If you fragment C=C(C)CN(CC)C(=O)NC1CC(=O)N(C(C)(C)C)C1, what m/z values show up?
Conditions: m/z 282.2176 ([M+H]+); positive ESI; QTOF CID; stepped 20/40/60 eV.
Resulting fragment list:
mz 72.0813, intensity 43, ann C4H10N+
mz 84.0447, intensity 999, ann C4H6NO+
mz 100.1123, intensity 923, ann C6H14N+
mz 126.0915, intensity 223, ann C7H12NO+
mz 140.1076, intensity 365, ann C8H14NO+
mz 143.1183, intensity 522, ann C7H15N2O+
mz 226.1556, intensity 584, ann C11H20N3O2+
mz 282.2183, intensity 685, ann C15H28N3O2+
